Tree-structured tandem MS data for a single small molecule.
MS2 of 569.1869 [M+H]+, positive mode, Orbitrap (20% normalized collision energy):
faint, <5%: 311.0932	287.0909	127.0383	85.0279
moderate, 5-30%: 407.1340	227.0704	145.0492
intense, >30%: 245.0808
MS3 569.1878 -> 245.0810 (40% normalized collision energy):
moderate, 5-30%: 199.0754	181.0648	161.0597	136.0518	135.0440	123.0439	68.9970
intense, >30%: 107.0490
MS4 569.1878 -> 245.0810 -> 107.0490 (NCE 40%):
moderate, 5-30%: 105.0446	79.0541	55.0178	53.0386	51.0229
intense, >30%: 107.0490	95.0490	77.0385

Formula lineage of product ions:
C26H33O14+ -(C12H20O10)-> C14H13O4+ -(C7H6O3)-> C7H7O+
Formula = C26H32O14
Class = Phenylpropanoids and polyketides > Stilbenes > Stilbene glycosides
Name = Mulberroside A
Smiles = OC1C(CO)OC(Oc2cc(O)cc(C=Cc3ccc(OC4OC(CO)C(O)C(O)C4O)cc3O)c2)C(O)C1O
